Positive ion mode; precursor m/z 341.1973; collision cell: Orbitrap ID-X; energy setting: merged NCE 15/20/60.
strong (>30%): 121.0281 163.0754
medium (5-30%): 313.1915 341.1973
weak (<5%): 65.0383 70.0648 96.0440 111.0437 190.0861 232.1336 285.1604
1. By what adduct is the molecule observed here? [M+H]+
2. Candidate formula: C19H24N4O2
3. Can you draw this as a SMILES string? CC(C)Oc1ccc(C(=O)N2CCC(n3cc(C4CC4)nn3)C2)cc1
